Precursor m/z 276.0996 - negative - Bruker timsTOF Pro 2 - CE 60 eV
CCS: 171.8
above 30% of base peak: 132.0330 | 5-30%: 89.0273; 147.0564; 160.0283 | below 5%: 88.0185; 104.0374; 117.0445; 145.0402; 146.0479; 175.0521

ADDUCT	[M-H]-
CANDIDATE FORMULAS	C10H16FN3O5 (-1.9 ppm), C13H15N3O4 (+2.2 ppm), C14H11N7 (-2.6 ppm), C9H19F3NO3P (+5.1 ppm), C13H18ClF2NO (+8.6 ppm); 22 CHNOPSFCl formulas within 10 ppm
FORMULA	C13H15N3O4
FRAGMENTS	175.0521 C9H7N2O2-; 160.0283 C8H4N2O2-; 147.0564 C8H7N2O-; 132.0330 C7H4N2O-
RDBE	8
SMILES	CCC(NC(=O)c1ccc2[nH]c(=O)n(C)c2c1)C(=O)O
